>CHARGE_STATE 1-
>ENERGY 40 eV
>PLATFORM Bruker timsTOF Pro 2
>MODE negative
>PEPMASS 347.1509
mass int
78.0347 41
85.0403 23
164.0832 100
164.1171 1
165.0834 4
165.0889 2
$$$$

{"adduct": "[M-H]-", "neutral_mass": "348.1586", "candidate_formulas": "C20H20N4O2 (-1.3 ppm), C16H29Cl2F3 (-4.8 ppm), C14H28ClF3N2S (-9.2 ppm); 59 CHNOPSFCl formulas within 10 ppm", "formula": "C20H20N4O2", "smiles": "O=C(NCCNC(=O)c1cccnc1)NCc1ccc2ccccc2c1"}
